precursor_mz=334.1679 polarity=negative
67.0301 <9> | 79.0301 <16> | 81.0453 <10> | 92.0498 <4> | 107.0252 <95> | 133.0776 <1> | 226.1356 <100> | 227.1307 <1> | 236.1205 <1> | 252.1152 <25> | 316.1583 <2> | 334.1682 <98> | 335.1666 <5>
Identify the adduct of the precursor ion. [M-H]-. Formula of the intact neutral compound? C19H21N5O. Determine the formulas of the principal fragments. 252.1152 C15H14N3O-; 226.1356 C14H16N3-; 107.0252 C5H3N2O-; 81.0453 C4H5N2-; 79.0301 C4H3N2-; 67.0301 C3H3N2-. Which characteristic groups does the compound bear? amide, benzene ring, imidazole, pyrazole. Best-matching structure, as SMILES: O=C(Cn1ccnc1)Nc1cc(C2CCCC2)nn1-c1ccccc1. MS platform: Bruker timsTOF Pro 2. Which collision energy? 40 eV. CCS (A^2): 189.8.
